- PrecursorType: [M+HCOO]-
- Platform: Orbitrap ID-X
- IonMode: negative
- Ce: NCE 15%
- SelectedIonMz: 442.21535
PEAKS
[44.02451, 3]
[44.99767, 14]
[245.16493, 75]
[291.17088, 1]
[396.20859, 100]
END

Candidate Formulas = C24H32NO2P (+0.2 ppm), C23H28FN3O2 (+1.5 ppm), C18H28F5N3O (+4.8 ppm); 28 CHNOPSFCl formulas within 5 ppm
Formula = C23H28FN3O2
Fragments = 396.20859 C23H27FN3O2-, 245.16493 C15H21N2O-
Neutral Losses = CH2O2 (formic acid from the adduct) to 396.20859
Smiles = Cc1ccc(CNC(=O)C2(C)CCN(C(=O)Nc3ccc(C)c(F)c3)CC2)cc1
Name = N1-(3-FLUORO-4-METHYLPHENYL)-4-METHYL-N4-[(4-METHYLPHENYL)METHYL]PIPERIDINE-1,4-DICARBOXAMIDE
